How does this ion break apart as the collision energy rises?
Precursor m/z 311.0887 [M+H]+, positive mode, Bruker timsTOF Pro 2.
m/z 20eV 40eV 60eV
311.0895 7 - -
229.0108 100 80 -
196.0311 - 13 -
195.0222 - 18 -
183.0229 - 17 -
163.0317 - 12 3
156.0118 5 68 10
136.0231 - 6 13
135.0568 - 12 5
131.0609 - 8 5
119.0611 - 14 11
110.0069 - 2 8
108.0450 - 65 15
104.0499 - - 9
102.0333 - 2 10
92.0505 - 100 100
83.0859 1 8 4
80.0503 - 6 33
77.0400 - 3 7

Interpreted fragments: 229.0108 C8H9N2O2S2+; 196.0311 C8H8N2O2S+; 195.0222 C8H7N2O2S+; 183.0229 C7H7N2O2S+; 163.0317 C8H7N2S+; 156.0118 C6H6NO2S+; 136.0231 C7H6NS+; 119.0611 C7H7N2+. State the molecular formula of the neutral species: C14H18N2O2S2. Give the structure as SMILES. c1ccc2c(c1)N=C(CSC1CCCCC1)NS2(=O)=O.
